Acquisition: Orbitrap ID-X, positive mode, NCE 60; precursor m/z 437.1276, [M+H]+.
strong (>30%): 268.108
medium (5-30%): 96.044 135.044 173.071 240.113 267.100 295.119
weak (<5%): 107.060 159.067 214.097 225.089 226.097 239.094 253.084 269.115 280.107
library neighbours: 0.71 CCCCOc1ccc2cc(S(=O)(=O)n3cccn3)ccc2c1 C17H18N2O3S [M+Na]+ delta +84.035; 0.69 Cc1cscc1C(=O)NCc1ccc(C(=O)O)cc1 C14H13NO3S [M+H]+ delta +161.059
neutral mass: 436.1205
candidate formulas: C25H17ClN6 (0.0 ppm), C22H20N4O4S (-0.5 ppm), C15H14F6N8O (+1.9 ppm), C18H27F2N2O2PS2 (-3.8 ppm); 133 CHNOPSFCl formulas within 5 ppm
formula: C22H20N4O4S
smiles: COc1ccc(-c2cc3nc4c(c(=O)n3[nH]2)CN(S(=O)(=O)c2ccccc2)CC4)cc1
